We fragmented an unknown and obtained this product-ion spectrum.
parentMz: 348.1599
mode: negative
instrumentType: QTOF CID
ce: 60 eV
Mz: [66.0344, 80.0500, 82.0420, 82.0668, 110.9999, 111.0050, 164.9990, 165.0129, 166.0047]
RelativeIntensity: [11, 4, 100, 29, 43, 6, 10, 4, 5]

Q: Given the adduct [M-H]-, what is the neutral mass? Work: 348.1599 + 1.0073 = 349.1672 Da.
48 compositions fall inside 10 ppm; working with C17H24ClN5O (+0.7 ppm; RDBE 8).
Diagnostic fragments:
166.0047 C8H5ClNO-, loss of C9H18N4
165.0129 C9H6ClO-, loss of C8H17N5
110.9999 C6H4Cl-, loss of C11H19N5O
82.0668 C5H8N-, loss of C12H15ClN4O
82.0420 C3H4N3-, loss of C14H19ClN2O
The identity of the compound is Cn1ncnc1CN(C)C(=O)NC(CC(C)C)c1ccc(Cl)cc1, formula C17H24ClN5O.
